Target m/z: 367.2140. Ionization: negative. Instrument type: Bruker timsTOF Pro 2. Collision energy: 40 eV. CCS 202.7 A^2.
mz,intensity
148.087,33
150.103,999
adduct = [M-H]-
formula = C21H28N4O2
groups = urea; benzene ring; piperidine; imidazole
smiles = O=C(NC(CC1CCOC1)c1ccccc1)N1CCCC(c2ncc[nH]2)C1
